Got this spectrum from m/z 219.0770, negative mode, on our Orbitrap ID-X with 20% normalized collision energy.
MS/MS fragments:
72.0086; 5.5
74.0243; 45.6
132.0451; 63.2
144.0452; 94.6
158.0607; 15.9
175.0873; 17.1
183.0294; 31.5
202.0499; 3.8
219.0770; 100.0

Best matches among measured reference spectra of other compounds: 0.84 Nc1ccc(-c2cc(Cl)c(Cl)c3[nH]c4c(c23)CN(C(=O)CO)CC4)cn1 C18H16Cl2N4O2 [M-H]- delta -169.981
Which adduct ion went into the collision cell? [M-H]-
Which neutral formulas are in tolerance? C9H14F2N2S (-1.4 ppm), C11H12N2O3 (-2.3 ppm), C6H12F4N2O2 (+3.6 ppm); 4 CHNOPSFCl formulas within 5 ppm
Give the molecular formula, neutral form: C11H12N2O3
Can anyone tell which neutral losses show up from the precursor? C2H5NO2 (glycine) to 144.0452
Can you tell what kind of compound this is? Organoheterocyclic compounds > Indoles and derivatives > Tryptamines and derivatives
Natural-product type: Amino acids and Peptides; Small peptides; Aminoacids
Best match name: 5-hydroxy-L-tryptophan
Proposed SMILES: NC(Cc1c[nH]c2ccc(O)cc12)C(=O)O
Literature-reported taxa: Homo sapiens
